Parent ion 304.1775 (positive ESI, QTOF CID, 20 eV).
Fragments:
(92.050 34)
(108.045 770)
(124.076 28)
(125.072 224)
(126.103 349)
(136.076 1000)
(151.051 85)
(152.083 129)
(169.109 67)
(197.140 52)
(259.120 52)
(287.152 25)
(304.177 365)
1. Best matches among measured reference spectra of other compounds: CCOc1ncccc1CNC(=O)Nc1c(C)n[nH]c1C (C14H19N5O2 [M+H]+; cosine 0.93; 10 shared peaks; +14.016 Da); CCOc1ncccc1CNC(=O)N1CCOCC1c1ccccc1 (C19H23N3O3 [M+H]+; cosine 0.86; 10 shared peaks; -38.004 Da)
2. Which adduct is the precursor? [M+H]+
3. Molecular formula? C15H21N5O2
4. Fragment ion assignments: 152.083 C7H10N3O+, 136.076 C8H10NO+, 126.103 C6H12N3+, 125.072 C6H9N2O+, 108.045 C6H6NO+
5. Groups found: urea; pyridine; pyrazole
6. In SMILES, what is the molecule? CCCn1cc(NC(=O)NCc2cccnc2OCC)cn1
